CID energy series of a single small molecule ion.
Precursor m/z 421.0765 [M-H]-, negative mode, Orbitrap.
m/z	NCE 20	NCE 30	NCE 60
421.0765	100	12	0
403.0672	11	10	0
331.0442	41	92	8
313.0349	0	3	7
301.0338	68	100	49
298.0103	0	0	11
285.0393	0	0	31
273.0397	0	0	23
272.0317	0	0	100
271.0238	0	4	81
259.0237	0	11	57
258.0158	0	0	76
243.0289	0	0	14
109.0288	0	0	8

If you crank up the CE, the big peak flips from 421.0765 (C19H17O11-) to 272.0317 (C14H8O6-).
Product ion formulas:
403.0672 C19H15O10-, 331.0442 C16H11O8-, 301.0338 C15H9O7-, 298.0103 C15H6O7-, 285.0393 C15H9O6-, 273.0397 C14H9O6-, 272.0317 C14H8O6-, 271.0238 C14H7O6-
Formula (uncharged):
C19H18O11
Pathway, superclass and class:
Shikimates and Phenylpropanoids > Xanthones > Plant xanthones
Structure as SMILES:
O=c1c2cc(O)c(O)cc2oc2cc(O)c(C3OC(CO)C(O)C(O)C3O)c(O)c12
Compound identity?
Mangiferin
